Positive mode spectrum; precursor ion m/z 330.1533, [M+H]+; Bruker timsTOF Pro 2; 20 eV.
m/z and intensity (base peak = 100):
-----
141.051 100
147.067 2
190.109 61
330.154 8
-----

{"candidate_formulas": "C14H18F3N5O (-1.0 ppm), C17H17F2N5 (+2.5 ppm), C10H22F2N5O3P (+9.7 ppm); 41 CHNOPSFCl formulas within 10 ppm", "formula": "C17H17F2N5", "fragments": "190.109 C9H12N5+; 141.051 C8H7F2+", "smiles": "CC(c1ccc(F)cc1F)N1CCN(c2nccnc2C#N)CC1"}
